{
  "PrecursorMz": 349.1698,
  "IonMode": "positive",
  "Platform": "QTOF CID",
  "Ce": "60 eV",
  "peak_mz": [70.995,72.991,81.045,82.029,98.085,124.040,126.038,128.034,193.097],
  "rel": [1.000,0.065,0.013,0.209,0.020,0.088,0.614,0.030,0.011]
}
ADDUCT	[M+H]+
NEUTRAL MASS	348.1620
FORMULA	C17H24N4O2S
RDBE	8
GROUPS	amide, tertiary amine, thiazole
SMILES	CCc1nc(CN2CCCN(C(=O)c3c(C)noc3C)CC2)cs1
